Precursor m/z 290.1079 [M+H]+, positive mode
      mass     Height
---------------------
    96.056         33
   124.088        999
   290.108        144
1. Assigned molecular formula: C13H15N5OS
2. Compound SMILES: CCn1nc(C)c(Cn2cnc3c(C)csc3c2=O)n1
3. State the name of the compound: 3-[(2-ethyl-5-methyl-2H-1,2,3-triazol-4-yl)methyl]-7-methyl-3H,4H-thieno[3,2-d]pyrimidin-4-one
4. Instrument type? Bruker timsTOF Pro 2
5. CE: 20 eV
6. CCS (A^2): 167.7
